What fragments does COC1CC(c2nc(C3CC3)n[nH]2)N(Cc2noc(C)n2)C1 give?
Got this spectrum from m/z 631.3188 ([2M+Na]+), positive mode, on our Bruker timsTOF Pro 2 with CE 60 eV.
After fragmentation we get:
327.1542 | 1.00
221.1401 | 0.73
219.1247 | 0.10
160.0862 | 0.11
136.0892 | 0.11
Collision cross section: 235.5
